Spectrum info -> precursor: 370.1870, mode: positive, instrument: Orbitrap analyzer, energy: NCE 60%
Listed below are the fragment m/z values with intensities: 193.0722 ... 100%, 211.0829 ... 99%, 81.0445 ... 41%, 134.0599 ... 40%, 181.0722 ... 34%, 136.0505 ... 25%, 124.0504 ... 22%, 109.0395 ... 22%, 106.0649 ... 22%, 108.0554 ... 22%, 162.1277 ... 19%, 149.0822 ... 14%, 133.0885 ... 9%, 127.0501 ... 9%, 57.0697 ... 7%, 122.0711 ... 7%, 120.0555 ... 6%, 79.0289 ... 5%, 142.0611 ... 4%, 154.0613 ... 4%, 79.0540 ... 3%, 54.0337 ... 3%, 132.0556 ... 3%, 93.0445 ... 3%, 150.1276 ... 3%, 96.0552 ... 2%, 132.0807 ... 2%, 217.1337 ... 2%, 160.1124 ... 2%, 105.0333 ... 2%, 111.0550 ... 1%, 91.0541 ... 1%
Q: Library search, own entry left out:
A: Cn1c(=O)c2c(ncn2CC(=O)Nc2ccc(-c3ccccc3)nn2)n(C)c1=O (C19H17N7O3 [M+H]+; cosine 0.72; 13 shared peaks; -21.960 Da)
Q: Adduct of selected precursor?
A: [M+H]+
Q: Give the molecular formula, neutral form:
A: C19H23N5O3
Q: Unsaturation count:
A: 11
Q: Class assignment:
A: Organoheterocyclic compounds > Imidazopyrimidines > Purines and purine derivatives
Q: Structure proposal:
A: CCC(C)c1ccc(NC(=O)Cn2cnc3c2c(=O)n(C)c(=O)n3C)cc1
